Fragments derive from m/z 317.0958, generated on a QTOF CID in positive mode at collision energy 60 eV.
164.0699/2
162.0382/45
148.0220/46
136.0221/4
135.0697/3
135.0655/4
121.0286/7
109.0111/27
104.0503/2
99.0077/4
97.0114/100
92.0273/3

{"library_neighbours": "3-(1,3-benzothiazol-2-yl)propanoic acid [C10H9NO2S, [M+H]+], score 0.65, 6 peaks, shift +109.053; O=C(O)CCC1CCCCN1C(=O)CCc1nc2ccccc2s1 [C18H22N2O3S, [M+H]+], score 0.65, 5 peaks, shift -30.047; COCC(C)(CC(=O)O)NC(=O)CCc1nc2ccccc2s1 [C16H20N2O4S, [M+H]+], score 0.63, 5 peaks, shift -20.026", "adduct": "[M+H]+", "neutral_mass": "316.0882", "formula": "C16H16N2O3S", "groups": "amide, lactam, benzene ring, piperazine, thiophene", "smiles": "c1ccc(C(=O)N2CCNC(=O)C2)cc1OCc1cccs1"}
